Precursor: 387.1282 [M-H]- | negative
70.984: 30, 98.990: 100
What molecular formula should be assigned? C22H20N4OS. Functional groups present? amide; thioether; benzene ring. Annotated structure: CN(Cc1ccc2ccccc2c1)C(=O)c1ccc(CSc2nnc[nH]2)cc1. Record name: N-methyl-N-[(naphthalen-2-yl)methyl]-4-[(4H-1,2,4-triazol-3-ylsulfanyl)methyl]benzamide. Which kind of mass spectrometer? Bruker timsTOF Pro 2. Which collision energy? 60 eV. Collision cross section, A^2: 190.5.
